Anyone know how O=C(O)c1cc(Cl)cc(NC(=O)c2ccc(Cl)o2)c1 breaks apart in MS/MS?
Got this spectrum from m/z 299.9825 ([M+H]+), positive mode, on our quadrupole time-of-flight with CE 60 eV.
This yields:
{128.9743, 100} "C5H2ClO2+"; {72.9842, 46} "C3H2Cl+"; {100.9792, 12} "C4H2ClO+"; {127.0420, 5}; {98.9998, 4}; {128.0495, 3}; {162.0121, 2}; {156.0438, 2}
